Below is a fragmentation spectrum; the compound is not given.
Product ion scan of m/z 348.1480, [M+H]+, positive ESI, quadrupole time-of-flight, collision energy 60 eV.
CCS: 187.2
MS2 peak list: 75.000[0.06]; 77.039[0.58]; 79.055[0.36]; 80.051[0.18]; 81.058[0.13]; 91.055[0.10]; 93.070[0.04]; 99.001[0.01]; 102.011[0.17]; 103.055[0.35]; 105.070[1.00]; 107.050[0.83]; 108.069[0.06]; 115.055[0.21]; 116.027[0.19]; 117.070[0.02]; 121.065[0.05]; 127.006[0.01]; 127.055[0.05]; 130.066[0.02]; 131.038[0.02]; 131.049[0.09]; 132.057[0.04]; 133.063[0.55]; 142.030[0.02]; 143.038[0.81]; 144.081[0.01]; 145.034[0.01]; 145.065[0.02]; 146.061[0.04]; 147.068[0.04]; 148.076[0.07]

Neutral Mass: 347.1401
Precursor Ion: C18H23ClN3O2+
Fragments: 143.038 C6H8ClN2+; 107.050 C7H7O+; 105.070 C8H9+
Diagnostic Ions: 91.055 = benzyl/tropylium, 77.039 = phenyl
Formula: C18H22ClN3O2
Rdbe: 9
Smiles: CCOc1ccc(C2CC2NC(=O)Cn2nc(C)c(Cl)c2C)cc1
